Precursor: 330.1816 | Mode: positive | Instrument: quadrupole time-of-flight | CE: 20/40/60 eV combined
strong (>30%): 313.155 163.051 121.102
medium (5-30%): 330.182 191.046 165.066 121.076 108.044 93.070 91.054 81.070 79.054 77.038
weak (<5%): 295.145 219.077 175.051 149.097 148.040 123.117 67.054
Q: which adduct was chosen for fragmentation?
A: [M+H]+
Q: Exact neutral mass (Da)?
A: 329.1739
Q: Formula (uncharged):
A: C18H23N3O3
Q: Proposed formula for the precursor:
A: C18H24N3O3+
Q: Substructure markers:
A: 77.038 = phenyl
Q: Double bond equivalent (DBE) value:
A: 9
Q: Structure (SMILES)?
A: Cn1c(=O)oc2ccc(NC(=O)C3CC4CCCC(C3)C4N)cc21
